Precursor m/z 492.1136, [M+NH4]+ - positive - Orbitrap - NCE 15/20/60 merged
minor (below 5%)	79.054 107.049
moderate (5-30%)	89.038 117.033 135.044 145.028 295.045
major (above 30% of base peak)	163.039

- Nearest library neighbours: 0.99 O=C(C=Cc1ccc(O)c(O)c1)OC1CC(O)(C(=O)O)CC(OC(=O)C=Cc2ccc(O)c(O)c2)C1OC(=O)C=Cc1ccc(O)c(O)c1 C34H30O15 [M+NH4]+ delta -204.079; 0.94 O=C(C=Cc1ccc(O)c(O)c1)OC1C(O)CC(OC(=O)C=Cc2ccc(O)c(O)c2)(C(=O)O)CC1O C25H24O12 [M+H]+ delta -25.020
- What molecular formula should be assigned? C22H18O12
- MS2 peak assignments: 295.045 C13H11O8+, 163.039 C9H7O3+, 145.028 C9H5O2+, 135.044 C8H7O2+, 117.033 C8H5O+, 89.038 C7H5+
- Signature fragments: 163.039 = caffeoyl acylium
- Molecule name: Chicoric acid
- Structure, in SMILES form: C(=CC(=O)OC(C(=O)O)C(OC(=O)C=Cc1ccc(O)c(O)c1)C(=O)O)c1ccc(O)c(O)c1
- Family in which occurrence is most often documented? Asteraceae
